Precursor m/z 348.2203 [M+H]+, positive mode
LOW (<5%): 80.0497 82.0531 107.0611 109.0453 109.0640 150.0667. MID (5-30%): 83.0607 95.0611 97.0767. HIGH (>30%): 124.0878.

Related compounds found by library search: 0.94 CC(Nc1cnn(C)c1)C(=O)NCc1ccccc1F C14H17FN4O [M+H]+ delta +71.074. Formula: C18H26FN5O. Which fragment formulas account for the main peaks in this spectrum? 109.0453 C7H6F+, 97.0767 C5H9N2+, 83.0607 C4H7N2+. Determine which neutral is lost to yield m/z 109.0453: C11H21N5O. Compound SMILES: CN(C)C(CNC(=O)NCCCc1cccc(F)c1)c1cnn(C)c1. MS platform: Bruker timsTOF Pro 2. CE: 40 eV. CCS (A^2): 182.3.
